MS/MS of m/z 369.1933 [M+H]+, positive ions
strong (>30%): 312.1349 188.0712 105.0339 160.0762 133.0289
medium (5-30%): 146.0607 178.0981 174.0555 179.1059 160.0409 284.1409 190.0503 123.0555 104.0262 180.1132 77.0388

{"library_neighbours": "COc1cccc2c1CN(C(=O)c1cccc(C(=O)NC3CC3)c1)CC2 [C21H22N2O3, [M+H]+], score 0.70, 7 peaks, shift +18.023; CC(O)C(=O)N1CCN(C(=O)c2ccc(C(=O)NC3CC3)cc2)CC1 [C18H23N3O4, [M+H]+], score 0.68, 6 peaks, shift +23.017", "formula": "C20H24N4O3", "fragments": "312.1349 C17H18N3O3+; 188.0712 C11H10NO2+; 178.0981 C9H12N3O+; 174.0555 C10H8NO2+; 160.0762 C10H10NO+; 146.0607 C9H8NO+; 133.0289 C8H5O2+; 105.0339 C7H5O+", "diagnostic_ions": "105.0339 = benzoyl", "smiles": "CCn1cc(C2CN(C(=O)c3ccc(C(=O)NC4CC4)cc3)CCO2)cn1", "instrument": "Bruker timsTOF Pro 2", "collision_energy": "40 eV", "ccs": "184.7"}
